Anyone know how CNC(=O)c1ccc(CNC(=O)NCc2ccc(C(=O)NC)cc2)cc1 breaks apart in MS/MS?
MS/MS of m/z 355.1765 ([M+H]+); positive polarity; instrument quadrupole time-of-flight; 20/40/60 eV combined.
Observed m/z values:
89.0387 -> I=128 "C7H5+"
104.0499 -> I=74 "C7H6N+"
105.0338 -> I=50 "C7H5O+"
105.0575 -> I=229 "C7H7N+"
116.0499 -> I=39 "C8H6N+"
120.0812 -> I=348 "C8H10N+"
132.0445 -> I=78 "C8H6NO+"
134.0599 -> I=97 "C8H8NO+"
148.0709 -> I=392
160.0404 -> I=169 "C9H6NO2+"
165.1028 -> I=40 "C9H13N2O+"
173.0712 -> I=164 "C10H9N2O+"
295.1081 -> I=180 "C17H15N2O3+"
324.1347 -> I=1000 "C18H18N3O3+"
337.1654 -> I=91 "C19H21N4O2+"
355.1764 -> I=208 "C19H23N4O3+"
CCS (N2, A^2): 179.5
